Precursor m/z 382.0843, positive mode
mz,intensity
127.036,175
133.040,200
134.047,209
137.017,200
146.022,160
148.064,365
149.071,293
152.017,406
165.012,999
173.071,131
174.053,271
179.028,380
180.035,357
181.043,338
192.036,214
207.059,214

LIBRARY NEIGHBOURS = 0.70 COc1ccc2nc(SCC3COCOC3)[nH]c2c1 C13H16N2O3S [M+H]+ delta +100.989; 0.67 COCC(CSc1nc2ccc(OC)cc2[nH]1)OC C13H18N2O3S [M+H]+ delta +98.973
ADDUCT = [M+H]+
FORMULA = C17H14F3N3O2S
FRAGMENTS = 179.028 C8H7N2OS+; 165.012 C7H5N2OS+; 148.064 C8H8N2O+
SMILES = Fc1c(F)ccc(NC(=O)C(C)Sc2nc3ccc(OC)cc3[nH]2)c1F
INSTRUMENT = Bruker timsTOF Pro 2
COLLISION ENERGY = 60 eV
CCS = 188.5
